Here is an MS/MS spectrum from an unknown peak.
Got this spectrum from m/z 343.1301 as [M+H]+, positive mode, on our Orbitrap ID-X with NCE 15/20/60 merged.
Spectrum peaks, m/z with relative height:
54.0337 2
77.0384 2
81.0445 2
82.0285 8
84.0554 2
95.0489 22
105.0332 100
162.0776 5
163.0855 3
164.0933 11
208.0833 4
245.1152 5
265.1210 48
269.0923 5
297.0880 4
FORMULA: C18H18N2O5
SMILES: c1cccc(C(=O)NC(Cc2ccc([N+](=O)[O-])cc2)C(=O)OCC)c1
